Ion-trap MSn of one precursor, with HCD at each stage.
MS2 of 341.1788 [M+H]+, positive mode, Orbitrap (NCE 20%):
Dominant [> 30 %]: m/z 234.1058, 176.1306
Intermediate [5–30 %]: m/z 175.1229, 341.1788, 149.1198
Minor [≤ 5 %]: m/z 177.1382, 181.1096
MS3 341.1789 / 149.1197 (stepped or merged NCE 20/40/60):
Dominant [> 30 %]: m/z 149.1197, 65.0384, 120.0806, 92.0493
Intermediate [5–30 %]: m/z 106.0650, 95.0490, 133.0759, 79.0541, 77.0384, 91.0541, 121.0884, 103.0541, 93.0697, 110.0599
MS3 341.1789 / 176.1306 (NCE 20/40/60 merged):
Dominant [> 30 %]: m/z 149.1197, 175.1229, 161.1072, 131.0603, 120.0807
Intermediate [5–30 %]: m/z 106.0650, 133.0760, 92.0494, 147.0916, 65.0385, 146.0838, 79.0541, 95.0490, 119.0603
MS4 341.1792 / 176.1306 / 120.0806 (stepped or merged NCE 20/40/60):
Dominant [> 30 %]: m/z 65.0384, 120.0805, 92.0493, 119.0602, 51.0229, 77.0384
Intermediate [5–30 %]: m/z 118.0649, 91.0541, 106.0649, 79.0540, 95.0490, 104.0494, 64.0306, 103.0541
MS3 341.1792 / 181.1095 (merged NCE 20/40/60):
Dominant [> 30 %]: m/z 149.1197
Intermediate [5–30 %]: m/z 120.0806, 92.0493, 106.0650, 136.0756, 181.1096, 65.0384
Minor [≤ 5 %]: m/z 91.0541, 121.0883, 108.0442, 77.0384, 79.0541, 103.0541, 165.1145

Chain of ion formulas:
C19H25N4S+, minus C9H10N3S gives C10H15N+
C19H25N4S+, minus C8H9N2S gives C11H16N2+, minus C3H6N gives C8H10N+
FORMULA	C19H24N4S
SMILES	CCN(CC)c1ccc(C=NNC(=S)NCc2ccccc2)cc1
